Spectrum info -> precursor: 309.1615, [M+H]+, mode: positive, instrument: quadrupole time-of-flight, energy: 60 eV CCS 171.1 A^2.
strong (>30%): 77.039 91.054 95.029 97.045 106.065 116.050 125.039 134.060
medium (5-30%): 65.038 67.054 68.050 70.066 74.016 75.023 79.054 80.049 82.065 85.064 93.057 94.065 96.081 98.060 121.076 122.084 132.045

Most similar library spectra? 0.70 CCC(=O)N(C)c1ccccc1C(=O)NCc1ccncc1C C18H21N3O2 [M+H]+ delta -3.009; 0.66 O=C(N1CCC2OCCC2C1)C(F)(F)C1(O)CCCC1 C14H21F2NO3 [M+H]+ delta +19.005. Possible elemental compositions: C16H21FN2O3 (+2.0 ppm), C11H21F5N2O2 (+6.2 ppm), C9H18F2N8O2 (+7.0 ppm), C13H25FN2O3S (-9.0 ppm), C14H20F4N2O (+9.9 ppm); 27 CHNOPSFCl formulas within 10 ppm. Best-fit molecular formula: C16H21FN2O3. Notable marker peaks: 77.039 = phenyl. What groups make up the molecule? amide; secondary amine; benzene ring; aryl fluoride. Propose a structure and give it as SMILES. c1(F)ccccc1OCC(=O)N1CC(NC2CCOCC2)C1. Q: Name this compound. 2-(2-fluorophenoxy)-1-{3-[(oxan-4-yl)amino]azetidin-1-yl}ethan-1-one.
